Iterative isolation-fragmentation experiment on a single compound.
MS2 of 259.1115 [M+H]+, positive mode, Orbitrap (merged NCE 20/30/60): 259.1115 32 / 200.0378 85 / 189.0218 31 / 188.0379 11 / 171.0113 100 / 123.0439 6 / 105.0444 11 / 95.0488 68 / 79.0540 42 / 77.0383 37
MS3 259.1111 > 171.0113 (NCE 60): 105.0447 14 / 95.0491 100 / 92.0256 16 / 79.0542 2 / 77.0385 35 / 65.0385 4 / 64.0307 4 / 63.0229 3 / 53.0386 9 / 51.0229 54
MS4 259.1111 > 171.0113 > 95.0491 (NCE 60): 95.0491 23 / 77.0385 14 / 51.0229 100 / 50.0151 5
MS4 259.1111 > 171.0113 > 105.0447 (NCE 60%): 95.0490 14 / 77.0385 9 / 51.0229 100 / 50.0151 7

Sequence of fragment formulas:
C11H19N2O3S+ -(C4H12N2)-> C7H7O3S+ -(CO2S)-> C6H7O+
{"formula": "C11H18N2O3S", "smiles": "COc1ccccc1S(=O)(=O)NCCC(C)N"}
